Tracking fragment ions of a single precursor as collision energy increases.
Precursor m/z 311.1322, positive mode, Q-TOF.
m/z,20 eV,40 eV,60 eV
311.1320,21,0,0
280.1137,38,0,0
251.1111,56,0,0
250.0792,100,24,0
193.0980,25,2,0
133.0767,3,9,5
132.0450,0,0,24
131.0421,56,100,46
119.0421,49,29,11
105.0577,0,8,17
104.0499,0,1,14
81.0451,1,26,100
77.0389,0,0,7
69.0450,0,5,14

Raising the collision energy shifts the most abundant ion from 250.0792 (C12H10F2N3O+) to 81.0451 (C4H5N2+).
- Precursor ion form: [M+H]+
- Interpreted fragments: 280.1137 C13H14F2N4O+; 251.1111 C12H13F2N4+; 250.0792 C12H10F2N3O+; 193.0980 C10H13N2O2+; 131.0421 C5H5F2N2+; 119.0421 C4H5F2N2+; 104.0499 C7H6N+; 81.0451 C4H5N2+
- What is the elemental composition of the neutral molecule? C14H16F2N4O2
- Enter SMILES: CON(C)C(=O)c1ccc(NCc2nccn2C(F)F)cc1
- Which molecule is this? 4-({[1-(difluoromethyl)-1H-imidazol-2-yl]methyl}amino)-N-methoxy-N-methylbenzamide
